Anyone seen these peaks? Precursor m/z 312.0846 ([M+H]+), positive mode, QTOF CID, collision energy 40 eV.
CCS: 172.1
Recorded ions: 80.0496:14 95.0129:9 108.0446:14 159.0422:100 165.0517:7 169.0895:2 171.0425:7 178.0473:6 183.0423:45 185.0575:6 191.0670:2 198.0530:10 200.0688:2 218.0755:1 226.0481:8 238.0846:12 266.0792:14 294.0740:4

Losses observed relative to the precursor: CH2O2 (formic acid (or H2O + CO)) to 266.0792. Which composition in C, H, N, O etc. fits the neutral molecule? C15H12F3NO3. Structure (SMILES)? O=C(O)C1CC1C(=O)NCC#Cc1ccc(C(F)(F)F)cc1.
